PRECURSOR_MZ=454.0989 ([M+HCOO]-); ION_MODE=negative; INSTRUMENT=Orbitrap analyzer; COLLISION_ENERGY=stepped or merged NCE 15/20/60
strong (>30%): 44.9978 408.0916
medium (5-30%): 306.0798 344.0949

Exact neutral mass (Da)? 409.1005
Ion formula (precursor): C20H19ClF2N3O5-
Main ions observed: 408.0916 C19H17ClF2N3O3-, 44.9978 CHO2-
What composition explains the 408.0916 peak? C19H17ClF2N3O3-
Which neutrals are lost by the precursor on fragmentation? CH2O2 (formic acid from the adduct) to 408.0916
State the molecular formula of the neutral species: C19H18ClF2N3O3
What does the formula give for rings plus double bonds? 11
What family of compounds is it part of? Quinolines and derivatives / Quinoline carboxylic acids
Groups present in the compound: carboxylic acid, primary amine, aniline nitrogen, benzene ring, pyridine, pyrrolidine, aryl fluoride
Write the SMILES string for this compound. NC1CN(c2c(F)cc3c(=O)c(C(=O)O)cn(C4CC4F)c3c2Cl)CC12CC2
Library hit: Sitafloxacin
